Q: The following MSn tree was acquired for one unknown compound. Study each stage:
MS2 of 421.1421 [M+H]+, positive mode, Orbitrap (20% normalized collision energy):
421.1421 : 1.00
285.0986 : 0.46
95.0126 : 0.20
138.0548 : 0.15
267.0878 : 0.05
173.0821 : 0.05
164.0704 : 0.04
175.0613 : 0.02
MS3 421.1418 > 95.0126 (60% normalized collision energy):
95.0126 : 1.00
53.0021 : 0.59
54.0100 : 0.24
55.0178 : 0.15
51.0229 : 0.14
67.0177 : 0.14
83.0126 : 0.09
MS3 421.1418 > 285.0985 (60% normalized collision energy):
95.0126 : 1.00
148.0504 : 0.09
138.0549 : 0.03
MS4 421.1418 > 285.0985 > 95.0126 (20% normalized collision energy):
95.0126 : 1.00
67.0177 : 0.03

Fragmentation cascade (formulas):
C21H18FN6O3+ -(C16H15FN6O)-> C5H3O2+
formula: C21H17FN6O3
smiles: O=C(c1ccco1)N1CCN(c2ncncc2-c2nc(-c3ccccc3F)no2)CC1
